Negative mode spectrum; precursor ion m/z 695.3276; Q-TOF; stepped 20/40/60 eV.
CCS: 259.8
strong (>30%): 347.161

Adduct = [2M-H]-
Neutral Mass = 348.1685
Formula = C18H24N2O5
Smiles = COc1cc(C)cnc1C(=O)N1CCC(C2CCC(C(=O)O)O2)CC1
